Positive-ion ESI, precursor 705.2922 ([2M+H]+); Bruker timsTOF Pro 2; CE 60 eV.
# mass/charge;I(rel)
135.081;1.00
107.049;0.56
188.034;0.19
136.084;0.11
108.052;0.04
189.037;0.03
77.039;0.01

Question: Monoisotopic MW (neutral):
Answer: 352.1423
Question: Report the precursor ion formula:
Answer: C40H41N4O8+
Question: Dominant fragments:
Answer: 188.034 C10H6NO3+, 135.081 C9H11O+, 107.049 C7H7O+
Question: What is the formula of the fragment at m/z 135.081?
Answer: C9H11O+
Question: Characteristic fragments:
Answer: 107.049 = hydroxybenzyl
Question: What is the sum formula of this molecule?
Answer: C20H20N2O4
Question: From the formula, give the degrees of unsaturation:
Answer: 12
Question: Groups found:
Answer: amide, imide, benzene ring
Question: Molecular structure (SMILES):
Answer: O(CC)c1ccc(CN(C)C(=O)c2ccc3c(c2)C(=O)N(C)C3=O)cc1
Question: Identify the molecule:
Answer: N-[(4-ethoxyphenyl)methyl]-N,2-dimethyl-1,3-dioxo-2,3-dihydro-1H-isoindole-5-carboxamide
